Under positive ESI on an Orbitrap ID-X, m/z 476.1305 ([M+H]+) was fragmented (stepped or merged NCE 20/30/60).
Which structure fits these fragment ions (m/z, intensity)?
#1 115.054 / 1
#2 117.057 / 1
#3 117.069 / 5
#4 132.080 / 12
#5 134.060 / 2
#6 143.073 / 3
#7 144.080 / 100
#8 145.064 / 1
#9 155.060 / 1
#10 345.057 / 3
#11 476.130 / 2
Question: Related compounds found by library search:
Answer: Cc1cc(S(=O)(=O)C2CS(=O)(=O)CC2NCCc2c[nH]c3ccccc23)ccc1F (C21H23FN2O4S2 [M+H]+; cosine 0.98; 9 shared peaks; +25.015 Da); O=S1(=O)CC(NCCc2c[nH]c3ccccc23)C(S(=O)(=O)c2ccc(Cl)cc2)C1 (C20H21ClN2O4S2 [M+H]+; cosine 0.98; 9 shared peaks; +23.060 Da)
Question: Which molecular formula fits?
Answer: C22H25N3O5S2
Question: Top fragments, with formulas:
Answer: 144.080 C10H10N+, 143.073 C10H9N+, 132.080 C9H10N+
Question: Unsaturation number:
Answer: 12
Question: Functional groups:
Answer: amide; sulfone; secondary amine; benzene ring; indole
Question: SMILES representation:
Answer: CC(=O)Nc1ccc(S(=O)(=O)C2CS(=O)(=O)CC2NCCc2c[nH]c3ccccc23)cc1
